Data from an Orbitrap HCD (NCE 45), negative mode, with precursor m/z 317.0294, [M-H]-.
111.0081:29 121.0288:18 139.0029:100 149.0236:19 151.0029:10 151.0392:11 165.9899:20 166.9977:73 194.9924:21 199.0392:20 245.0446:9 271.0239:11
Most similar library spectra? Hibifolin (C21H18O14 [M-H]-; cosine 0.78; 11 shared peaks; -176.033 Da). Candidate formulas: C7H11F5O8 (-2.3 ppm), C15H10O8 (-2.8 ppm), C13H9F3O6 (+4.9 ppm); 43 CHNOPSFCl formulas within 5 ppm. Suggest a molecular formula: C15H10O8. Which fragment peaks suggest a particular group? 151.0029 = flavonoid A-ring RDA ion (1,3A-). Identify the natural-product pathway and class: Shikimates and Phenylpropanoids > Flavonoids > Flavonols. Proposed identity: Gossypetin. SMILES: O=c1c(O)c(-c2ccc(O)c(O)c2)oc2c(O)c(O)cc(O)c12. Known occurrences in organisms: Haldina cordifolia, Rhodiola rosea, Millettia zechiana, Lotus corniculatus and 1 more.
